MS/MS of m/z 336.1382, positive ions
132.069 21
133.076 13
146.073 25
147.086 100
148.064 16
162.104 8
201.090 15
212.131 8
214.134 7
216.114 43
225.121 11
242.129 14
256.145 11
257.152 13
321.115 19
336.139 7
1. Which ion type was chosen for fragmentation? [M+H]+
2. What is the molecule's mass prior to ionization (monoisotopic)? 335.1304
3. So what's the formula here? C16H21N3O3S
4. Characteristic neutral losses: CH3 (a methyl radical) to 321.115
5. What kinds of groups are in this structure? sulfone, aniline nitrogen, benzene ring
6. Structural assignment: CN(C)c1ccc(-c2noc(CC3(CS(C)(=O)=O)CC3)n2)cc1
7. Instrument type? Bruker timsTOF Pro 2
8. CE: 40 eV
9. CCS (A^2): 190.4
